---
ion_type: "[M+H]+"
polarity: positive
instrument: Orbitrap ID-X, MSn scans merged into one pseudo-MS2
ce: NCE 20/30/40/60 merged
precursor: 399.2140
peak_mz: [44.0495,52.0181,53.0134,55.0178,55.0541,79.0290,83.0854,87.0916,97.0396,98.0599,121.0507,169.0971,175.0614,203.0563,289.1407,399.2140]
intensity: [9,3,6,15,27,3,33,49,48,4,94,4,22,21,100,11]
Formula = C20H26N6O3
Smiles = O=C(CCc1nc(-c2ncccn2)no1)N1CCN(C(=O)C2CCCCC2)CC1
